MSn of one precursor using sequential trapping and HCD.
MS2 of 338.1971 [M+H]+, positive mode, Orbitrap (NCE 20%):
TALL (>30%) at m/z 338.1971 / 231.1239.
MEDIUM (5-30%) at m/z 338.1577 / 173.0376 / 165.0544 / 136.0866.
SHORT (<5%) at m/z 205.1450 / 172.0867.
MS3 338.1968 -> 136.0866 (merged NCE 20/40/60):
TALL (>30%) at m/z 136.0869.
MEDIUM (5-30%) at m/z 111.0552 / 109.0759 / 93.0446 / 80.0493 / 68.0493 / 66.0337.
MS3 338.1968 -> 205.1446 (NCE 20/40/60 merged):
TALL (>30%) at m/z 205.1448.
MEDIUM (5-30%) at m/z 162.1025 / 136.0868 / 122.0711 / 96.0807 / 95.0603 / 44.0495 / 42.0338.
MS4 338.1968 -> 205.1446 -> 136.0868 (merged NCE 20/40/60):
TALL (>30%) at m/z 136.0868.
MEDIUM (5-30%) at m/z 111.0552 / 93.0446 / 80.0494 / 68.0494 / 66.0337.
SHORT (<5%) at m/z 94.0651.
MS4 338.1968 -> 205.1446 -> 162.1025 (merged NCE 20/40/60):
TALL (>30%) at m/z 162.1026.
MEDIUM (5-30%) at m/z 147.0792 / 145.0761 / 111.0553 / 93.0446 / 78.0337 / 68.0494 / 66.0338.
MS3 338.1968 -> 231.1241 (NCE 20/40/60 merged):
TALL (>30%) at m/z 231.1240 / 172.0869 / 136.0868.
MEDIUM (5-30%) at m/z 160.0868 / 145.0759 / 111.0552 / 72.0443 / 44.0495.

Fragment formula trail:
C19H24N5O+ -(C12H14N2O)-> C7H10N3+
C19H24N5O+ -(C8H7NO)-> C11H17N4+ -(C4H7N)-> C7H10N3+
C19H24N5O+ -(C8H7NO)-> C11H17N4+ -(C2H5N)-> C9H12N3+
C19H24N5O+ -(C7H9N)-> C12H15N4O+
Provide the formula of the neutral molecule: C19H23N5O
Resolved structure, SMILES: Cc1ccnc(N2CC3CN(C(=O)Nc4ccccc4C)CC3C2)n1
